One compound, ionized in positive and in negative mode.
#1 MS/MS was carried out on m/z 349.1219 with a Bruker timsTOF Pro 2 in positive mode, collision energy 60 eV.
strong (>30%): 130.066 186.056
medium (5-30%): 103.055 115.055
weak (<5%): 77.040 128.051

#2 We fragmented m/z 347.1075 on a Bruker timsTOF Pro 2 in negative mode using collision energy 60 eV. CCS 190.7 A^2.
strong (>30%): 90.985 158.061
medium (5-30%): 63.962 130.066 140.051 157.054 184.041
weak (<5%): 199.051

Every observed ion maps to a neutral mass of 348.1146 from 349.1219 as [M+H]+; 348.1148 from 347.1075 as [M-H]-.
- What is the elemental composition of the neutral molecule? C17H20N2O4S
- Assign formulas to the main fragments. from the [M-H]- precursor, 158.061 C10H8NO-; 140.051 C10H6N-; 130.066 C9H8N-; 90.985 C2H3O2S-; 63.962 O2S-
- Putative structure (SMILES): c12ccccc1c(C)c(C(=O)N1CCC(C)S(=O)(=O)CC1)c(O)n2
